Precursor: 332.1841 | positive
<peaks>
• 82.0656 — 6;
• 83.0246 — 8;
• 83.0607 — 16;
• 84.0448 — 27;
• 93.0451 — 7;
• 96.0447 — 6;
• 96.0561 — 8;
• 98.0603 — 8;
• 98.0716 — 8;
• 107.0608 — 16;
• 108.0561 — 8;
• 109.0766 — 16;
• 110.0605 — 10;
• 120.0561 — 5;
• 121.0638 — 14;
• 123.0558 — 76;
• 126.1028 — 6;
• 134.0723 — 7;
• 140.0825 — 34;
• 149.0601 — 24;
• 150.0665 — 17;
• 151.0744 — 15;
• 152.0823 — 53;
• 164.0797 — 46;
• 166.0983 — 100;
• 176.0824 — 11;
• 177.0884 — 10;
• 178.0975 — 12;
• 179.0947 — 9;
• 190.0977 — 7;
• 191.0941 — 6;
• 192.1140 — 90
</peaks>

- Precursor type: [M+H]+
- Possible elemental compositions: C15H21N7O2 (+3.5 ppm), C17H27F2NOS (-4.0 ppm), C11H27ClFN5O3 (-5.5 ppm), C14H25N3O6 (+7.5 ppm); 29 CHNOPSFCl formulas within 10 ppm
- Which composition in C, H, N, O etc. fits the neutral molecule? C15H21N7O2
- Structure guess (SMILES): COc1cc(C)nc(N2CCN(C(=O)C(C)n3cncn3)CC2)n1
- Identified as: 1-[4-(4-methoxy-6-methylpyrimidin-2-yl)piperazin-1-yl]-2-(1H-1,2,4-triazol-1-yl)propan-1-one
- Instrument: Bruker timsTOF Pro 2
- CE: 60 eV
- CCS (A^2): 168.4
